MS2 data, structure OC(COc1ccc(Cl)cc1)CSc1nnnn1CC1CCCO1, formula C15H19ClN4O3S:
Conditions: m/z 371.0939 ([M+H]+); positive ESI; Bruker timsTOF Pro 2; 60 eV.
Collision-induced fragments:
strong (>30%): 103.055 [C8H7+] 111.000 [C6H4Cl+] 132.057
medium (5-30%): 77.039 [C6H5+] 102.046 [C8H6+] 125.016 129.012 131.050 [C9H7O+] 139.031 [C8H8Cl+] 149.015 [C9H6Cl+] 163.023 [C9H7OS+] 170.967
weak (<5%): 85.065 [C5H9O+] 128.002 141.010 [C7H6ClO+] 167.028
